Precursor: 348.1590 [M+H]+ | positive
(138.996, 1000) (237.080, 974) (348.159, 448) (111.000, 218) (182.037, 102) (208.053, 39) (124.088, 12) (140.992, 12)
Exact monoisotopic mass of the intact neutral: 347.1513. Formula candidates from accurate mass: C17H22ClN5O (+1.3 ppm), C12H27FNO7P (+2.3 ppm), C17H24F3NOS (-3.9 ppm); 59 CHNOPSFCl formulas within 10 ppm. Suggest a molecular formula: C17H22ClN5O. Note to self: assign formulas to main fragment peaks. 237.080 C12H14ClN2O+; 208.053 C11H11ClNO+; 182.037 C9H9ClNO+; 138.996 C7H4ClO+; 111.000 C6H4Cl+. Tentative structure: CCn1c(C)nnc1CN1CCN(C(=O)c2ccc(Cl)cc2)CC1. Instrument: Bruker timsTOF Pro 2. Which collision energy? stepped 20/40/60 eV. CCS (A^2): 184.3.
